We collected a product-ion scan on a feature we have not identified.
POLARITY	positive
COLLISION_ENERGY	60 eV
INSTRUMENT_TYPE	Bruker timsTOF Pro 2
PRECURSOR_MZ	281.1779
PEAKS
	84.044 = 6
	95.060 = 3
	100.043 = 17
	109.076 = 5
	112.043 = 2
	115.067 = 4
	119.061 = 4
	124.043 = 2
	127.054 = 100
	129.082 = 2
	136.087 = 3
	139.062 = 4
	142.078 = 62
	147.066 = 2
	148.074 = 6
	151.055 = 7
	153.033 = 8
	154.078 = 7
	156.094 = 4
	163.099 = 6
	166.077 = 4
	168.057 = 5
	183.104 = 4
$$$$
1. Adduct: [M+H]+
2. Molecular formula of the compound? C14H21FN4O
3. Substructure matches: lactam; pyrimidine; aryl fluoride
4. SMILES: CCc1ncnc(NC2CC(=O)N(C(C)(C)C)C2)c1F
